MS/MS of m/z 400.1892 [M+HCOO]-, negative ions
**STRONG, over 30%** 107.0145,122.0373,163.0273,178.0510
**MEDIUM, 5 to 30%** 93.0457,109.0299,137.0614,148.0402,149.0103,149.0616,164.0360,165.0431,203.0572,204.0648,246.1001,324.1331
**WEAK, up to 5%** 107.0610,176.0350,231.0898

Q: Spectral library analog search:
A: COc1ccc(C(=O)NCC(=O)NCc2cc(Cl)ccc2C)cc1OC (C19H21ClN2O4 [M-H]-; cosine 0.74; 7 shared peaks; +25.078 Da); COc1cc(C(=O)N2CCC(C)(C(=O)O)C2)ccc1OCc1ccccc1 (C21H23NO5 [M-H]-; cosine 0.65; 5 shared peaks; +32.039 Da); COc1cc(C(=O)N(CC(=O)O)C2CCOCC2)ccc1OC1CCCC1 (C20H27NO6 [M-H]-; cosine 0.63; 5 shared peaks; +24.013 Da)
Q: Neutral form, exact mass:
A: 355.1896
Q: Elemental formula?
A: C20H25N3O3
Q: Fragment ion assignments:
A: 178.0510 C9H8NO3-, 163.0273 C8H5NO3-, 93.0457 C5H5N2-
Q: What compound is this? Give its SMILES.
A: COc1ccc(C(=O)NCC2CCN(c3ccncc3)CC2)cc1OC
Q: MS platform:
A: Bruker timsTOF Pro 2
Q: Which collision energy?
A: 60 eV
Q: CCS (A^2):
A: 205.4
